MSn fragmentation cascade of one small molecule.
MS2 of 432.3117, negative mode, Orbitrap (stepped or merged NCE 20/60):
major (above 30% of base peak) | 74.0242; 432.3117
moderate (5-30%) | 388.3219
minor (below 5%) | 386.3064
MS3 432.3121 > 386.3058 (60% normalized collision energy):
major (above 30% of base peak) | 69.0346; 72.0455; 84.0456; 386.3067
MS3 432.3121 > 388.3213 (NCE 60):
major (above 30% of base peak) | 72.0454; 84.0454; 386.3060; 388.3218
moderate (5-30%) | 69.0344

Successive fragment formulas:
C26H42NO4- -(CH2O2)-> C25H40NO2-
C26H42NO4- -(CO2)-> C25H42NO2-
- Name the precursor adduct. [M-H]-
- Neutral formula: C26H43NO4
- What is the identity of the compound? Glycolithocholic acid
- Translate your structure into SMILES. CC(CCC(=O)NCC(=O)O)C1CCC2C3CCC4CC(O)CCC4(C)C3CCC12C
- From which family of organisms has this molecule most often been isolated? Hominidae
